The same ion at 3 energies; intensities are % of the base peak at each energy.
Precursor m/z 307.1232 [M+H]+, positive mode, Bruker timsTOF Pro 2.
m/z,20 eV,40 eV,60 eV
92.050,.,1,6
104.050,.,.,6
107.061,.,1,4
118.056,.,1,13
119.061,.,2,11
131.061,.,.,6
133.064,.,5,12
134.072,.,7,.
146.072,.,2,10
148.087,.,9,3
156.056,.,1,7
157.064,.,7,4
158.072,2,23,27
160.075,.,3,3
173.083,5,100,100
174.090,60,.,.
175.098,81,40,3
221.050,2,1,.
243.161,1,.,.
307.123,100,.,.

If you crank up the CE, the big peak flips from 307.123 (C14H19N4O2S+) to 173.083 (C9H9N4+).
- Main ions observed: 175.098 C9H11N4+; 173.083 C9H9N4+; 158.072 C9H8N3+; 146.072 C8H8N3+
- Which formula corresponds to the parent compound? C14H18N4O2S
- Please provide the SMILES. c1nnc(-c2ccccc2NS(=O)(=O)CC2CCC2)n1C
- Identity: 1-cyclobutyl-N-[2-(4-methyl-4H-1,2,4-triazol-3-yl)phenyl]methanesulfonamide
